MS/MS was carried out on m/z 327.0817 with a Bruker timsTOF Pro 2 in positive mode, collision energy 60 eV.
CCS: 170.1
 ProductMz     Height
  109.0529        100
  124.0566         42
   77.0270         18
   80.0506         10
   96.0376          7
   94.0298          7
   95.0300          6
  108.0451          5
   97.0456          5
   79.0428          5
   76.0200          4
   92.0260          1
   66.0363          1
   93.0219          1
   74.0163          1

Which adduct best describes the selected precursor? [M+H]+. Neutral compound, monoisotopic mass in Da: 326.0737. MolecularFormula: C14H15FN2O4S. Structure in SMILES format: COc1ccc(S(=O)(=O)N(CCO)c2cccc(F)c2)cn1.
